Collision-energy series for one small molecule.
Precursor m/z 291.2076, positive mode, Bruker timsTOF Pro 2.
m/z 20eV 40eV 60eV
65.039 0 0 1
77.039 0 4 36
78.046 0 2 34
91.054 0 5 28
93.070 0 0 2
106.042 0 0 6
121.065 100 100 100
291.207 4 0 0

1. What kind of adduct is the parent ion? [M+H]+
2. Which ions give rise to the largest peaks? 121.065 C8H9O+; 91.054 C7H7+; 78.046 C6H6+; 77.039 C6H5+
3. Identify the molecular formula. C17H26N2O2
4. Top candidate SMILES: COc1ccc(CNCCC(=O)NC2CCCCC2)cc1
